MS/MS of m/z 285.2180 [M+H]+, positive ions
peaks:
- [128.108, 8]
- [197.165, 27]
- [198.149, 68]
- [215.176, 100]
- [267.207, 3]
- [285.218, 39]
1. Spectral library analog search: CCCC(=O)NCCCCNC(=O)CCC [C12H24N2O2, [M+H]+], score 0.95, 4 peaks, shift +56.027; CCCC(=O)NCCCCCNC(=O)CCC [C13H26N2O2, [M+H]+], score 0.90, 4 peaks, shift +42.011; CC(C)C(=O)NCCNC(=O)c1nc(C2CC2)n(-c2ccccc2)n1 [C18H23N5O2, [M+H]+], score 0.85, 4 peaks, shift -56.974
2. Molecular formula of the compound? C15H28N2O3
3. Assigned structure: CCCC(=O)NCC1(CNC(=O)CCC)CCOCC1
4. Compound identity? N-{[4-(butanamidomethyl)oxan-4-yl]methyl}butanamide
5. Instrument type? Bruker timsTOF Pro 2
6. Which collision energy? 20 eV
7. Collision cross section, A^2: 171.4
